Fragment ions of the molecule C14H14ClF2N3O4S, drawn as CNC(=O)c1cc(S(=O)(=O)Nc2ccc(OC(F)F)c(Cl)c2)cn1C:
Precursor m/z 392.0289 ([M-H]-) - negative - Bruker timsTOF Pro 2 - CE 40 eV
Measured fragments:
strong (>30%): 201.0342 144.0129
medium (5-30%): 392.0316 372.0227 341.0256 324.0220 315.0028 284.0038 267.0009 190.9951 170.9895 137.0727
weak (<5%): 352.0166 335.0092 288.0429 200.0381 136.0650 80.0509
Collision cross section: 186.0
